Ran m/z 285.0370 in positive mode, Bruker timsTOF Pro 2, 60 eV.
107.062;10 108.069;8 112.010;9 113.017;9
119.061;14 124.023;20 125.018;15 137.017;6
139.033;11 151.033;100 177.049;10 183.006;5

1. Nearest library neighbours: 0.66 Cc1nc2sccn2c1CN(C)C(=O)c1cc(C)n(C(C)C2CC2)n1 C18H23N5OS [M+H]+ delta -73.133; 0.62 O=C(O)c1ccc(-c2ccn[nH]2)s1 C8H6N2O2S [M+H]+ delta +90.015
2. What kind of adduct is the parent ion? [M+H]+
3. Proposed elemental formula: C11H12N2O3S2
4. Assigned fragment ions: 151.033 C7H7N2S+, 139.033 C6H7N2S+, 137.017 C6H5N2S+, 125.018 C5H5N2S+
5. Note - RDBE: 7
6. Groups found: carboxylic acid; thioether; thiazole; pyrimidine
7. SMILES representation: Cc1csc2nc(CSC(C)C(=O)O)cc(=O)n12
8. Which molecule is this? 2-[({3-methyl-5-oxo-5H-[1,3]thiazolo[3,2-a]pyrimidin-7-yl}methyl)sulfanyl]propanoic acid
